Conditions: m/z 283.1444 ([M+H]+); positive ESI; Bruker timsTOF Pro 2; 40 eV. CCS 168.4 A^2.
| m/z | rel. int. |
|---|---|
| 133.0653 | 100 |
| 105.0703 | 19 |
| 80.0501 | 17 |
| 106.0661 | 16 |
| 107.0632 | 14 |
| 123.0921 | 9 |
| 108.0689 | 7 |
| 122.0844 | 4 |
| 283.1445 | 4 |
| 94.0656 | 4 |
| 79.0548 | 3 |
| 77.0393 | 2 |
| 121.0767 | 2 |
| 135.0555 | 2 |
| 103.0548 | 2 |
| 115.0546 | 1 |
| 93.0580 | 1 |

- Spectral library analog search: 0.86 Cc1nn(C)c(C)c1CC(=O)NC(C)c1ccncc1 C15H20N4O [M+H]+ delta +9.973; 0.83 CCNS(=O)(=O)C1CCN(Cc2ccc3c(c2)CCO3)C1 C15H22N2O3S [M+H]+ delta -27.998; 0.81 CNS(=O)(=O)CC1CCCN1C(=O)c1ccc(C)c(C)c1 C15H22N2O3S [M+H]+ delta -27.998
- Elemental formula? C17H18N2O2
- Main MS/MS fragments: 133.0653 C9H9O+; 123.0921 C7H11N2+; 122.0844 C7H10N2+; 108.0689 C6H8N2+; 106.0661 C7H8N+; 105.0703 C8H9+; 94.0656 C6H8N+; 80.0501 C5H6N+
- Structure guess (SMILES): CC(NC(=O)C1CCc2cccc(O)c21)c1ccncc1
